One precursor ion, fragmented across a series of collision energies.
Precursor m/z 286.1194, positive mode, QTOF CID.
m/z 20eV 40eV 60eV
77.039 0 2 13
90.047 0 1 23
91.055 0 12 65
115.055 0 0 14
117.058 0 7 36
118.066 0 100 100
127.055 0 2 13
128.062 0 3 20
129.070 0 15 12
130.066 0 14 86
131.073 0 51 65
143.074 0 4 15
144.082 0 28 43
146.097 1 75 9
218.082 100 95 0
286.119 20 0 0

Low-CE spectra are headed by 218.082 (C12H12NO3+); high-CE spectra are headed by 118.066 (C8H8N+).
Which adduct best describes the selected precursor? [M+H]+
For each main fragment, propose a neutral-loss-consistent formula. 218.082 C12H12NO3+; 146.097 C10H12N+; 144.082 C10H10N+; 143.074 C10H9N+; 131.073 C9H9N+; 130.066 C9H8N+; 118.066 C8H8N+; 117.058 C8H7N+
Formula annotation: C15H15N3O3
Which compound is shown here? 5-oxo-1-{3-[(1H-pyrazol-1-yl)methyl]phenyl}pyrrolidine-3-carboxylic acid
Structure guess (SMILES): O=C(O)C1CC(=O)N(c2cccc(Cn3cccn3)c2)C1
